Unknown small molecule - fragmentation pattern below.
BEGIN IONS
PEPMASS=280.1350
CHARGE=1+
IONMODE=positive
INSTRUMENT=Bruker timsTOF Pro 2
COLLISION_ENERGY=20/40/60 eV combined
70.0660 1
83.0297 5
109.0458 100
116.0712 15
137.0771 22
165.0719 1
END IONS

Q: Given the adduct [M+H]+, what is the neutral mass? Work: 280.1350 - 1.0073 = 279.1277 Da.
Mass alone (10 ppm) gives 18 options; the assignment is C15H18FNO3, error +2.3 ppm, RDBE 7.
Interpretation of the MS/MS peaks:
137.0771 C9H10F+, loss of C6H9NO3
116.0712 C5H10NO2+, loss of C10H9FO
109.0458 C7H6F+, loss of C8H13NO3; fluorobenzyl
Substructure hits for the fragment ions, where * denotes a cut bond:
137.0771 *C(C)Cc1ccccc1F
116.0712 *N(CC(=O)O)C1CC1
109.0458 *Cc1ccccc1F
The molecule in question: 2-{N-cyclopropyl-2-[(2-fluorophenyl)methyl]propanamido}acetic acid (C15H18FNO3), SMILES CC(Cc1ccccc1F)C(=O)N(CC(=O)O)C1CC1.
